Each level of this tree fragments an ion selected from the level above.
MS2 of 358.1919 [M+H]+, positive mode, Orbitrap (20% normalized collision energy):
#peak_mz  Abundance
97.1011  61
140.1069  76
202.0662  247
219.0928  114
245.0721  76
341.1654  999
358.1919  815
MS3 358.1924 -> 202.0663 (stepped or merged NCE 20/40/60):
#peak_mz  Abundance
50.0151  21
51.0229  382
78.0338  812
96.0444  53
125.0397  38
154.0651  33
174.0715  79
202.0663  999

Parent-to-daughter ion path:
C20H25FN3O2+ -(C8H16N2O)-> C12H9FNO+
1. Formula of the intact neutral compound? C20H24FN3O2
2. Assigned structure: C1CCCC(C)(N)C1C(=O)NCc1ccc(Oc2cccnc2)c(F)c1
